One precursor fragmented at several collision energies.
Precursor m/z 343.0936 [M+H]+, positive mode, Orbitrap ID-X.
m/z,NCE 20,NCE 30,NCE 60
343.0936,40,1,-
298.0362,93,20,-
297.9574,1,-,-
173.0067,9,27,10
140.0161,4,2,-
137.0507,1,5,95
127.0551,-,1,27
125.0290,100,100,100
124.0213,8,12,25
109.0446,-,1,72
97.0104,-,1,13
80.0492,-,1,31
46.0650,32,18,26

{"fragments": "298.0362 C13H13FNO2S2+, 173.0067 C7H6FO2S+, 125.0290 C6H7NS+, 124.0213 C6H6NS+, 109.0446 C7H6F+, 97.0104 C5H5S+, 46.0650 C2H8N+", "formula": "C15H19FN2O2S2", "smiles": "c1(C(CNS(=O)(=O)c2ccc(F)c(C)c2)N(C)C)ccsc1"}
